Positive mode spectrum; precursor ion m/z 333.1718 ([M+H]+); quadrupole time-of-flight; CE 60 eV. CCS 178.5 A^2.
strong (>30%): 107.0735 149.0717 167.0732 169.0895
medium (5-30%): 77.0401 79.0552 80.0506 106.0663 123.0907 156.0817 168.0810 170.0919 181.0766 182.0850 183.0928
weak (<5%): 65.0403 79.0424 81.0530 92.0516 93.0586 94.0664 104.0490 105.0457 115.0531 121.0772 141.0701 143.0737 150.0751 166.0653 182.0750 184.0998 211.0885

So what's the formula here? C20H20N4O. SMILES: Cc1ccc(CNC(=O)NC(c2ccccc2)c2ccncc2)cn1.
